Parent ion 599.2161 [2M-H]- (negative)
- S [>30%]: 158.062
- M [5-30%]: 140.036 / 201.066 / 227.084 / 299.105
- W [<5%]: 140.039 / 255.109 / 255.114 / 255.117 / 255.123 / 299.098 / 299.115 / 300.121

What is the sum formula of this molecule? C16H16N2O4
Q: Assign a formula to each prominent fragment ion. 299.105 C16H15N2O4-, 158.062 C10H8NO-, 140.036 C6H6NO3-
Double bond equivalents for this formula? 10
Anyone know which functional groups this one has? carboxylic acid, amide, benzene ring, pyridine
Structure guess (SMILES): Cc1c(C(=O)NC2CC(C(=O)O)C2)[nH]c(=O)c2ccccc12
Instrument: Bruker timsTOF Pro 2
Energy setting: 60 eV
Collision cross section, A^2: 233.0
